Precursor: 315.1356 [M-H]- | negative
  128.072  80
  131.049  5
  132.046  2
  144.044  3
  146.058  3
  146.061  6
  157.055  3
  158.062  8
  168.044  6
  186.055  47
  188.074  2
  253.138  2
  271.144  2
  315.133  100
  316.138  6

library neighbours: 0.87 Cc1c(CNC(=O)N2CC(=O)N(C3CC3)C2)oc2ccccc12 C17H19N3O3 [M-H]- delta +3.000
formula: C17H20N2O4
fragments: 186.055 C11H8NO2-, 158.062 C10H8NO-, 128.072 C6H10NO2-
smiles: O=C(O)C1CCCCN1C(=O)CN1C(=O)CCc2ccccc21
instrument: Bruker timsTOF Pro 2
collision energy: 20/40/60 eV combined
ccs: 188.3
